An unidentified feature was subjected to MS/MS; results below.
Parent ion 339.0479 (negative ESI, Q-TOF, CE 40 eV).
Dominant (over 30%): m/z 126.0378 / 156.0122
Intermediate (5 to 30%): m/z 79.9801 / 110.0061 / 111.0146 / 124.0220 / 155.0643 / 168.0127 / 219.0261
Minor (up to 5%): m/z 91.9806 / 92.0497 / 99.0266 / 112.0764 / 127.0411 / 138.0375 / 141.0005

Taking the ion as [M-H]-, the neutral mass is 339.0479 + 1.0073 = 340.0552 Da.
The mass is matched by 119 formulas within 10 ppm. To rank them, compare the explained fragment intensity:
C14H16N2O4S2 +0.1 ppm, 100%
C12H10F2N6O2S -0.7 ppm, 100%
C9H17ClN6O2S2 +2.6 ppm, 100%
C11H14F2N2O6S +3.3 ppm, 100%
C11H17FN2O5S2 -3.3 ppm, 100%
Tie-break: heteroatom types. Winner C14H16N2O4S2 (+0.1 ppm, RDBE 8); runner-up C12H10F2N6O2S needs more element kinds.
MS2 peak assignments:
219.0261 C7H11N2O2S2-, loss of C7H4O2
156.0122 C6H6NO2S-, loss of C8H9NO2S
126.0378 C6H8NS-, loss of C8H7NO4S
124.0220 C6H6NS-, loss of C8H9NO4S
79.9801 H2NO2S-, loss of C14H13NO2S
Verdict: c1cc(C(=O)O)cc(S(=O)(=O)NCCc2ncc(CC)s2)c1 (formula C14H16N2O4S2).
